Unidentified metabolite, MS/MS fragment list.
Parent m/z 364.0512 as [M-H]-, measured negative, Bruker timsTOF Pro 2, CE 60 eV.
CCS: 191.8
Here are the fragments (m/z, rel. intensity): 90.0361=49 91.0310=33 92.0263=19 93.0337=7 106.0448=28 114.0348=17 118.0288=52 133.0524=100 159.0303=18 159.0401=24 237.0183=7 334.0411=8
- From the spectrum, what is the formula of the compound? C17H11N5O3S
- Canonical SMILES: O=C(Nc1ccc2nncn2c1)c1csc(-c2ccc3c(c2)OCO3)n1
- Record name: 2-(1,3-dioxaindan-5-yl)-N-{[1,2,4]triazolo[4,3-a]pyridin-6-yl}-1,3-thiazole-4-carboxamide
